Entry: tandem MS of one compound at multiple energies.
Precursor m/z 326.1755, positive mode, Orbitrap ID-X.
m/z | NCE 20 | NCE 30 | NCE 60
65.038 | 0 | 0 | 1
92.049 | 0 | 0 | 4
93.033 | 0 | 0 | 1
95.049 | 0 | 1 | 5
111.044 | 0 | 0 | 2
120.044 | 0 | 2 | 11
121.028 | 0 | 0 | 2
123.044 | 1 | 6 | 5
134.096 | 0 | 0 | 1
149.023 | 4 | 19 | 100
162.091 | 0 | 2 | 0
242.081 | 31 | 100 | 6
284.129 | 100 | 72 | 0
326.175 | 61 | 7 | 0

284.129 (C17H18NO3+) rules the low-energy spectrum, and 149.023 (C8H5O3+) rules the high-energy one.
adduct: [M+H]+
formula: C20H23NO3
smiles: CC(C)c1cccc(C(C)C)c1NC(=O)c1ccc2c(c1)OCO2
name: N-(2,6-diisopropylphenyl)-1,3-benzodioxole-5-carboxamide
